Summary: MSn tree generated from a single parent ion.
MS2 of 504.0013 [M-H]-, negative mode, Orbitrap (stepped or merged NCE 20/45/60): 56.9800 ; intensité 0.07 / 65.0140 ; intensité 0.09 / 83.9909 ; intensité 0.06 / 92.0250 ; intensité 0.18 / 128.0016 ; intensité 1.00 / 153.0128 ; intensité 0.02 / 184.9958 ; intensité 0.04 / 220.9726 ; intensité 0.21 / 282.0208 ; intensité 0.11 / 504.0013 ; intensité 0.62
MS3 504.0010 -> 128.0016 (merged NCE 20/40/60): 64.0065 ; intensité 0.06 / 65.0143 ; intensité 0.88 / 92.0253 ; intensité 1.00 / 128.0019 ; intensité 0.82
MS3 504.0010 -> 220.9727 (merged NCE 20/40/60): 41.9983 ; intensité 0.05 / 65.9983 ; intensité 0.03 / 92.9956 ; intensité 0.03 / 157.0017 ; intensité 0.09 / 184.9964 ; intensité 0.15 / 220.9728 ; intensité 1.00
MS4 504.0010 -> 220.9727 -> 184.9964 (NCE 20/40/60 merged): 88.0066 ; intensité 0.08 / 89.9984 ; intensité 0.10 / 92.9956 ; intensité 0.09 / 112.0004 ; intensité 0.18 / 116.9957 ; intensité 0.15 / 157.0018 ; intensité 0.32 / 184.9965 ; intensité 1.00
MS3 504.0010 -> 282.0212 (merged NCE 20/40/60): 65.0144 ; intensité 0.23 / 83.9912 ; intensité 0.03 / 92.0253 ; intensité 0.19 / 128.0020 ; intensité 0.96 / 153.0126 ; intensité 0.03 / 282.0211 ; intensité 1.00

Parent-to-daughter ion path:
C17H11Cl2F3N7O2S- -(C13H8ClF3N4O2S)-> C4H3ClN3-
FORMULA: C17H12Cl2F3N7O2S
CLASS: Pyrimidines and pyrimidine derivatives
SMILES: CC(NC(=O)c1ncnc(N)c1Cl)c1ncc(C(=O)Nc2cc(C(F)(F)F)c(Cl)cn2)s1
